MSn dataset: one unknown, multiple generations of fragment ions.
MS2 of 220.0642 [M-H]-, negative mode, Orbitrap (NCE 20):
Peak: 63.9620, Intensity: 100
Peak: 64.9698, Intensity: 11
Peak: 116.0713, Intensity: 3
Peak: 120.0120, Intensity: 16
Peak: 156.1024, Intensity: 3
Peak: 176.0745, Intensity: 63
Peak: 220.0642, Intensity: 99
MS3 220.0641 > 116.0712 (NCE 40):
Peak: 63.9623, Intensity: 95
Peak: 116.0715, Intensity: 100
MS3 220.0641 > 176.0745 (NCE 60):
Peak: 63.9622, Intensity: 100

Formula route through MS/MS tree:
C8H14NO4S- -(C3H4O2S)-> C5H10NO2-
C8H14NO4S- -(CO2)-> C7H14NO2S-
Formula	C8H15NO4S
Smiles	CC(C)C(C(=O)O)N1CCCS1(=O)=O
